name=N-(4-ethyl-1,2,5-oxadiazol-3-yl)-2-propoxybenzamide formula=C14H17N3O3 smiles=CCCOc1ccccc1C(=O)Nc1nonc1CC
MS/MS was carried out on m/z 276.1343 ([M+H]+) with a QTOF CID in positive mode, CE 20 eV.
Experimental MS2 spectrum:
intense [over 30%] at m/z 163.076 [C10H11O2+] 121.029 [C7H5O2+].
moderate [5 to 30%] at m/z 107.050 [C7H7O+] 119.050 [C8H7O+] 135.081 [C9H11O+] 145.066 [C10H9O+].
faint [up to 5%] at m/z 234.088 [C11H12N3O3+] 133.065 [C9H9O+] 91.055 [C7H7+].
